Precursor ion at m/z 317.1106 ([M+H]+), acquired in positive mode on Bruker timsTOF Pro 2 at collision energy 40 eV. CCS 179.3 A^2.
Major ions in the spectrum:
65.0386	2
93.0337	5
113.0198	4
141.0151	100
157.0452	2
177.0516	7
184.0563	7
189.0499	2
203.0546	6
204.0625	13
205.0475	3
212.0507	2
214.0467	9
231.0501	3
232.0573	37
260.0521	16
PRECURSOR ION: C17H15F2N2O2+
FORMULA: C17H14F2N2O2
RDBE: 11
GROUPS: amide; benzene ring; aryl fluoride
SMILES: O=C(Nc1cccc(C(=O)NC2CC2)c1)c1cc(F)cc(F)c1
